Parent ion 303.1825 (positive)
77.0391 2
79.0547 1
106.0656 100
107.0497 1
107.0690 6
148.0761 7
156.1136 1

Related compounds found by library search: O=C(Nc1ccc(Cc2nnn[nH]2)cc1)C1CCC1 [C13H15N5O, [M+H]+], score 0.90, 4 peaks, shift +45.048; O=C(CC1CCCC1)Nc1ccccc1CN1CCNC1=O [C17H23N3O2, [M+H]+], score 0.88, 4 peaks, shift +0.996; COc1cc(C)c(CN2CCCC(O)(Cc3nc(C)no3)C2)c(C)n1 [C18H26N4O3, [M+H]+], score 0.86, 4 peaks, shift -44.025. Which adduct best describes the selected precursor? [M+H]+. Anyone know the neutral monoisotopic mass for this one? 302.1743. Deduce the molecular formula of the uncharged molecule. C16H22N4O2. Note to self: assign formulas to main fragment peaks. 148.0761 C9H10NO+, 106.0656 C7H8N+. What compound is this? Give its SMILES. CC(=O)Nc1ccc(CNc2nnc(CC(C)(C)C)o2)cc1. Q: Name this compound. N-[4-({[5-(2,2-dimethylpropyl)-1,3,4-oxadiazol-2-yl]amino}methyl)phenyl]acetamide. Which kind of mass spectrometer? Bruker timsTOF Pro 2. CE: 40 eV. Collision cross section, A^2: 178.3.
